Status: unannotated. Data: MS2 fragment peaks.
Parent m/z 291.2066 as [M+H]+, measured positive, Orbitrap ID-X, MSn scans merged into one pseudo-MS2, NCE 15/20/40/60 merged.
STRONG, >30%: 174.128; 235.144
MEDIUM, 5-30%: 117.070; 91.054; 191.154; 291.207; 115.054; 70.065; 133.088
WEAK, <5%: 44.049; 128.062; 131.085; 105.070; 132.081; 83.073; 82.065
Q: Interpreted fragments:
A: 235.144 C13H19N2O2+, 174.128 C12H16N+, 117.070 C9H9+
Q: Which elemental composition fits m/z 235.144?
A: C13H19N2O2+
Q: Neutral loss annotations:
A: C4H8 (butene) to 235.144
Q: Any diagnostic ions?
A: 91.054 = benzyl/tropylium
Q: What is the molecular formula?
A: C17H26N2O2
Q: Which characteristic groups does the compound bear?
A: tertiary amine, carbamate, benzene ring, piperidine
Q: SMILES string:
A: CN1CC(NC(=O)OC(C)(C)C)CC(c2ccccc2)C1
